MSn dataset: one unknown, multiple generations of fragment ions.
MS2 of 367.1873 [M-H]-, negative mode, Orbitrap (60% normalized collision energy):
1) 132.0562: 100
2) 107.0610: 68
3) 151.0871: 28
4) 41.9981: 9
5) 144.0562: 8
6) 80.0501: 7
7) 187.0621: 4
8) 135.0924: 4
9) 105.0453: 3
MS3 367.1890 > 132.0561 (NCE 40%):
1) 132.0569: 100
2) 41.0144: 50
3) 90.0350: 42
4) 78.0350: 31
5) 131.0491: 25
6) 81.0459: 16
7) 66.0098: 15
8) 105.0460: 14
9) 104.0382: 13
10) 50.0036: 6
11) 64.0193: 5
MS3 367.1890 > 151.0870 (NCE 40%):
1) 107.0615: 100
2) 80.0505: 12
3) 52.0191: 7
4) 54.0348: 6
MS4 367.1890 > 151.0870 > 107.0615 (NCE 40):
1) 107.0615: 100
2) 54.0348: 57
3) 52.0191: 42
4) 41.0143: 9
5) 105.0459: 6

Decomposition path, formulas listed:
C19H23N6O2- -(C12H17N3O2)-> C7H6N3-
C19H23N6O2- -(C11H12N4O)-> C8H11N2O- -(C2H4O)-> C6H7N2-
Which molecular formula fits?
C19H24N6O2
Identify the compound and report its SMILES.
CCn1nc2c(c1C(=O)NCc1nnc3ccc(C)cn13)CC(C)OC2C
